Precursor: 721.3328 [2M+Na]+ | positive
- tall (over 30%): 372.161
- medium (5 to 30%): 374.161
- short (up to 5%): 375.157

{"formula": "C19H27NO3S", "fragments": "372.161 C19H27NNaO3S+", "instrument": "Bruker timsTOF Pro 2", "collision_energy": "60 eV", "ccs": "267.9"}
